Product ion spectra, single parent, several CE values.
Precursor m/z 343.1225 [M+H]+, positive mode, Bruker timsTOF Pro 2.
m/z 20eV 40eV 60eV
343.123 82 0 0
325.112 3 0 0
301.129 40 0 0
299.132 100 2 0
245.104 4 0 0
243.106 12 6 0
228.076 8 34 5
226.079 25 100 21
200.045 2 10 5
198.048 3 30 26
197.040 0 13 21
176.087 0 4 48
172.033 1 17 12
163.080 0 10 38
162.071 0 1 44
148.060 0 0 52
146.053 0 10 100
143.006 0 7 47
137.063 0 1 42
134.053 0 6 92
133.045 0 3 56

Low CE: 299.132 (C15H21ClFN2O+) most intense. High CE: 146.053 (C10H7F+) most intense.
{"fragments": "299.132 C15H21ClFN2O+; 243.106 C12H17ClFN2+; 226.079 C12H14ClFN+; 198.048 C10H10ClFN+; 176.087 C11H11FN+; 172.033 C8H8ClFN+; 163.080 C10H10FN+; 162.071 C10H9FN+", "formula": "C16H20ClFN2O3", "name": "2-{[2-(4-chloro-3-fluorophenyl)-1-ethylpyrrolidin-3-yl]carbamoyl}-2-methylacetic acid", "smiles": "O=C(NC1CCN(CC)C1c1ccc(Cl)c(F)c1)C(C)C(=O)O"}
